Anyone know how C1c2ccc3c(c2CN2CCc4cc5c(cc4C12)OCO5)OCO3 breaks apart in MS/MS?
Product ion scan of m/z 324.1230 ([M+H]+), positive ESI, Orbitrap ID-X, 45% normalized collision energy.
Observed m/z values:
91.054	8	C7H7+
119.049	9	C8H7O+
149.060	45	C9H9O2+
174.055	4	C10H8NO2+
176.071	100	C10H10NO2+
249.091	2	C17H13O2+
324.123	19	C19H18NO4+
